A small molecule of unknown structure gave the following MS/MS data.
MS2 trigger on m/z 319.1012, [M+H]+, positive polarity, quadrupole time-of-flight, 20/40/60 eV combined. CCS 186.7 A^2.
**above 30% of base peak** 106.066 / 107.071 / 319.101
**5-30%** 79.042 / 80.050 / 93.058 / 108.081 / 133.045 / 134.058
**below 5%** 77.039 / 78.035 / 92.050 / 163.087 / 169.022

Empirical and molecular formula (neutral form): C17H16ClFN2O
Any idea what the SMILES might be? CC(C(=O)NC1CC1c1ccc(Cl)c(F)c1)c1ccncc1
